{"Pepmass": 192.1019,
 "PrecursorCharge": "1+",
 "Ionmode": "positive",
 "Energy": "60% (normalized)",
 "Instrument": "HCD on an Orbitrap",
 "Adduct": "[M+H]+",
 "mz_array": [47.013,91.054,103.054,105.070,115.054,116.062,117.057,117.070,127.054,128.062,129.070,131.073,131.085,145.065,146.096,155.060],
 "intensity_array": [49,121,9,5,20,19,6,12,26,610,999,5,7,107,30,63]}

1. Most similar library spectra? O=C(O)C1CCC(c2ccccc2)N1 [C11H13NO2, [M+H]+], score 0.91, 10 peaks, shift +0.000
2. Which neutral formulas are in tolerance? C11H13NO2 (0.0 ppm), C6H14ClN5 (+4.5 ppm)
3. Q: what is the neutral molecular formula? C11H13NO2
4. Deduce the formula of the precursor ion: C11H14NO2+
5. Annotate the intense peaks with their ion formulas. 145.065 C10H9O+, 129.070 C10H9+, 128.062 C10H8+, 91.054 C7H7+, 47.013 CH3O2+
6. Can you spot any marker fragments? 91.054 = benzyl/tropylium
7. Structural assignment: NC1(C(=O)O)CCc2ccccc2C1
